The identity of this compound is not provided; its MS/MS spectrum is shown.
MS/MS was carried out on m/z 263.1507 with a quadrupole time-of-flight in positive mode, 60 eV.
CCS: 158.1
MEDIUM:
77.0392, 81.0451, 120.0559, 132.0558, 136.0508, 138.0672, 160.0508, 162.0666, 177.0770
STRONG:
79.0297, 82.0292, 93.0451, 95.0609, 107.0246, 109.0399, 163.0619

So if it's [M+H]+, the molecule itself is 263.1507 - 1.0073 = 262.1434 Da.
8 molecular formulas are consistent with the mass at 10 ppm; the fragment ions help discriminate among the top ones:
C13H18N4O2 +1.7 ppm, 100%
C11H23N2O3P -4.6 ppm, 59%
C8H19ClN8 +5.0 ppm, 68%
C12H23ClN2O2 -5.3 ppm, 34%
C12H22O6 +6.8 ppm, 23%
Scoring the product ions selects C13H18N4O2 (mass error +1.7 ppm, RDBE 7).
The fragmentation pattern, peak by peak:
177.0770 C8H9N4O+, loss of C5H10O
163.0619 C7H7N4O+, loss of C6H12O
162.0666 C8H8N3O+, loss of C5H11NO
160.0508 C8H6N3O+, loss of C5H13NO
136.0508 C6H6N3O+, loss of C7H13NO
These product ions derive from Cc1noc2ncnc(N(C)CC3CCCOC3)c12, molecular formula C13H18N4O2.
